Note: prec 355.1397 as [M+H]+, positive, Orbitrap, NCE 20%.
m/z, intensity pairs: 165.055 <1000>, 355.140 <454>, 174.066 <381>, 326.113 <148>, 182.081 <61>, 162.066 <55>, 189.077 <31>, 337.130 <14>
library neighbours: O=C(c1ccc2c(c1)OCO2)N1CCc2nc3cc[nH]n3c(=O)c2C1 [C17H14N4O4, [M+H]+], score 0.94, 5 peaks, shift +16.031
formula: C18H18N4O4
groups: amide; methoxy; benzene ring; pyrazole; pyrimidine
smiles: N1(C(=O)c2cc(OC)cc(OC)c2)CCc2nc3cc[nH]n3c(=O)c2C1
name: 7-(3,5-dimethoxybenzoyl)-5,6,7,8-tetrahydropyrazolo[1,5-a]pyrido[4,3-d]pyrimidin-9(1H)-one
